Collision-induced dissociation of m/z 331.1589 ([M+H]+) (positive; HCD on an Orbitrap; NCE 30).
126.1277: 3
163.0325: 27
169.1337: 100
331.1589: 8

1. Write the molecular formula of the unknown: C17H22N4OS
2. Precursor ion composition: C17H23N4OS+
3. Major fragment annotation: 169.1337 C9H17N2O+; 163.0325 C8H7N2S+
4. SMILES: CCN1CCC(CNC(=O)c2nc(-c3ccccc3)ns2)CC1
